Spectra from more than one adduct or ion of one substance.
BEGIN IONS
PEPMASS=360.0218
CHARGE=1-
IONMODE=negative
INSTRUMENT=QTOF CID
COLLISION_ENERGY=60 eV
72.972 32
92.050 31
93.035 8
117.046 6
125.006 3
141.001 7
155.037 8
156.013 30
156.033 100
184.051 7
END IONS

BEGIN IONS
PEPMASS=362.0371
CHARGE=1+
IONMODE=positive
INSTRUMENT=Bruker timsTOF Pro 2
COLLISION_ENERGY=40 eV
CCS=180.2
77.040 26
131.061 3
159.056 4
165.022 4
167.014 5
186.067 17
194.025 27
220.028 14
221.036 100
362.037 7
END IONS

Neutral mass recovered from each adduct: 361.0291 from 360.0218 as [M-H]-, 361.0298 from 362.0371 as [M+H]+.
FORMULA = C16H12ClN3O3S
FRAGMENTS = from the [M-H]- precursor, 184.051 C10H6N3O-; 156.013 C6H6NO2S-; 141.001 C6H5O2S-; 125.006 C6H5OS-
SMILES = c1ccccc1-n1ncc(NS(=O)(=O)c2ccccc2)c(Cl)c1=O
